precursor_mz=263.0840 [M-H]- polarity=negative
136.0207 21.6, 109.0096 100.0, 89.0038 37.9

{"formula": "C13H13FN2O3", "name": "8-fluoro-5-hydroxy-2-(oxan-3-yl)-1,2-dihydrophthalazin-1-one", "smiles": "O=c1c2c(F)ccc(O)c2cnn1C1CCCOC1", "instrument": "Bruker timsTOF Pro 2", "collision_energy": "40 eV", "ccs": "157.4"}
